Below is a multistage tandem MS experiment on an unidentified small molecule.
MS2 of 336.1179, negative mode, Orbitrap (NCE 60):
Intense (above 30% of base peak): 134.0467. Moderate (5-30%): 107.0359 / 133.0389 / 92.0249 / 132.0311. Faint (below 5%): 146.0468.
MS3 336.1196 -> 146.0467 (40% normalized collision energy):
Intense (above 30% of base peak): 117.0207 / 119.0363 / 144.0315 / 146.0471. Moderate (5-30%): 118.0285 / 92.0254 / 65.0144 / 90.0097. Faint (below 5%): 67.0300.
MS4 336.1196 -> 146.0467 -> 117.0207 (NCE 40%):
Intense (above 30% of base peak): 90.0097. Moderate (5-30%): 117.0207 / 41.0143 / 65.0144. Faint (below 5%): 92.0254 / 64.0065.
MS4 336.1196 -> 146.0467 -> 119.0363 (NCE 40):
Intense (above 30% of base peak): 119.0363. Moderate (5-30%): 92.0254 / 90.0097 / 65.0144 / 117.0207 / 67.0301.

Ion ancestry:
C14H13F3N7- -(C8H9F3N2)-> C6H4N5- -(CH3N)-> C5HN4-
C14H13F3N7- -(C8H9F3N2)-> C6H4N5- -(CHN)-> C5H3N4-
Ion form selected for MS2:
[M-H]-
What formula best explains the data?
C14H14F3N7
What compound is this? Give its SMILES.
c12ncnc(NCc3nc(C(F)(F)F)n4c3CCCC4)c1[nH]cn2
